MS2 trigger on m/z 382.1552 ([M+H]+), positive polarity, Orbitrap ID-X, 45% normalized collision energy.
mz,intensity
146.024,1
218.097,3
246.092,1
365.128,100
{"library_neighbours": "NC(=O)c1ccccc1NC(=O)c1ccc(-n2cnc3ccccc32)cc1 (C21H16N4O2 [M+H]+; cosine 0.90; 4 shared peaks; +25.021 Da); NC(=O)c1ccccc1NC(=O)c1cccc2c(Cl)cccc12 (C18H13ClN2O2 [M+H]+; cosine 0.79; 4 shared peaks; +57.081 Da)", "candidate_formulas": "C15H21FN7O2P (+0.2 ppm), C24H19N3O2 (+0.5 ppm), C14H25FN3O6P (+3.7 ppm); 49 CHNOPSFCl formulas within 5 ppm", "formula": "C24H19N3O2", "rdbe": "17", "smiles": "Cc1ccc(-c2cc(C(=O)Nc3ccccc3C(N)=O)c3ccccc3n2)cc1"}
